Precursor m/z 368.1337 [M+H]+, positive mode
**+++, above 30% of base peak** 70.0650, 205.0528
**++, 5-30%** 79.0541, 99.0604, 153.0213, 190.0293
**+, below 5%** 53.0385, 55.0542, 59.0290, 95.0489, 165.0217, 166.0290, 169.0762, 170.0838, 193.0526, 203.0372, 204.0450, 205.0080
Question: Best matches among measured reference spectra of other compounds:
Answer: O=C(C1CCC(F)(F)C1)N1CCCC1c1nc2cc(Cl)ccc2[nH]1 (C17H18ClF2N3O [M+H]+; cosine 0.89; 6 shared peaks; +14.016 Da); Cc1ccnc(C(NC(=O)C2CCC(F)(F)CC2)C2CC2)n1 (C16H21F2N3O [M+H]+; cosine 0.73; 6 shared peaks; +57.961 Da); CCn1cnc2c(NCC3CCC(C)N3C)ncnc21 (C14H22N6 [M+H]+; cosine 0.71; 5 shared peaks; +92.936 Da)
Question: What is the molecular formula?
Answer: C18H20ClF2N3O
Question: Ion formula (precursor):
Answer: C18H21ClF2N3O+
Question: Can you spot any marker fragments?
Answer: 70.0650 = pyrrolinium (proline/pyrrolidine immonium)
Question: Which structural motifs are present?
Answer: amide; benzene ring; pyrrolidine; imidazole; aryl chloride
Question: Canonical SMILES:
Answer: O=C(C1CCC(F)(F)CC1)N1CCCC1c1nc2ccc(Cl)cc2[nH]1
Question: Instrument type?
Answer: Orbitrap ID-X
Question: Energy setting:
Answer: NCE 60%
